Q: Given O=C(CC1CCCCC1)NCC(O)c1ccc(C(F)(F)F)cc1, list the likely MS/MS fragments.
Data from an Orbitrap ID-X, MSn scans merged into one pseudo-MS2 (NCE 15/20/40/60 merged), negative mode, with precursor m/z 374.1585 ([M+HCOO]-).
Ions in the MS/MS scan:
41.998   5 = CNO-;
44.998   94;
58.030   5 = C2H4NO-;
123.082   2 = C8H11O-;
145.027   19 = C7H4F3-;
155.031   16 = C8H5F2O-;
164.108   4 = C10H14NO-;
174.030   5 = C8H5F3O-;
175.037   9 = C8H6F3O-;
182.119   100 = C10H16NO2-;
308.147   3 = C17H20F2NO2-;
328.153   82 = C17H21F3NO2-;
374.158   14
